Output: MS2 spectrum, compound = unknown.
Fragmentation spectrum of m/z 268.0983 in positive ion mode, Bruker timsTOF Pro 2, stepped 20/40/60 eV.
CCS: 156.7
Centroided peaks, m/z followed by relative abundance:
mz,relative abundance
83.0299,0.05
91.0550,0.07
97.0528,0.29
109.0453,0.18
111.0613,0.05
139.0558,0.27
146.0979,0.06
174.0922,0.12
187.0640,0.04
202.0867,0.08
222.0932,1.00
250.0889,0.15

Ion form [M+H]+; neutral M computed as 268.0983 - 1.0073 = 267.0910.
10 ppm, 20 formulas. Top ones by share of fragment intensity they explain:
C13H14FNO4 +1.3 ppm, 100%
C9H19ClN3O2P +2.6 ppm, 85%
C7H15FN5O3P +5.1 ppm, 100%
C16H13NO3 +5.5 ppm, 88%
C11H11F2N5O -8.0 ppm, 92%
Result: C13H14FNO4 (+1.3 ppm, RDBE 7). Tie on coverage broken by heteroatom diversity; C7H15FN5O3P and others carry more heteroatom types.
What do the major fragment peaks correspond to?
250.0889 C13H13FNO3+, loss of water (H2O)
222.0932 C12H13FNO2+, loss of formic acid (or H2O + CO) (CH2O2)
202.0867 C12H12NO2+, loss of CH3FO2
139.0558 C8H8FO+, loss of C5H7NO3
111.0613 C7H8F+, loss of C6H7NO4
109.0453 C7H6F+, loss of C6H9NO4; fluorobenzyl
97.0528 C5H7NO+, loss of C8H8FO3
83.0299 C5H4F+, loss of C8H11NO4
Which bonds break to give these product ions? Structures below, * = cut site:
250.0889 *C(=O)C1(NC(=O)COc2cc(C)ccc2F)CC1
222.0932 *C1(NC(=O)COc2cc(C)ccc2F)CC1
202.0867 *c1ccc(C)cc1OCC(=O)NC1(*)CC1
139.0558 *COc1cc(C)ccc1F
The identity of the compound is Cc1ccc(F)c(OCC(=O)NC2(C(=O)O)CC2)c1, formula C13H14FNO4.
